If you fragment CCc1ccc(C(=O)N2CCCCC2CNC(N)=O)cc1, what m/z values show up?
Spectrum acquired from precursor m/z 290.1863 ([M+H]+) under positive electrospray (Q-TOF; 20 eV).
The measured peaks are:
(273.160 100)
(247.180 13)
(230.155 10)
(229.170 5)
(140.119 14)
(133.065 91)
Collision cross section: 170.8
